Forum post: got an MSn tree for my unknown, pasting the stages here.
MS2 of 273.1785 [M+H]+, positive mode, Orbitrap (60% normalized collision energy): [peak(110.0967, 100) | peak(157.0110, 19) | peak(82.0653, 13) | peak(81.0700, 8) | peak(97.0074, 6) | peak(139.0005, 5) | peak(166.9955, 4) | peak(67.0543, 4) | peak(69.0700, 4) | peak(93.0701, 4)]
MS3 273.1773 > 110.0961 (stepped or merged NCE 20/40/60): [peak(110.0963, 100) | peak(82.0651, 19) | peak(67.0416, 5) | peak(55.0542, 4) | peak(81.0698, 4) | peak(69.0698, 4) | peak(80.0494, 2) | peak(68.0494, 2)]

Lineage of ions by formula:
C14H23F2N2O+ -(C7H11F2NO)-> C7H12N+
1. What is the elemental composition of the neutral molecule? C14H22F2N2O
2. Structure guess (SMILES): CC1(CNC(=O)C23CCCC2NCC3)CC(F)(F)C1
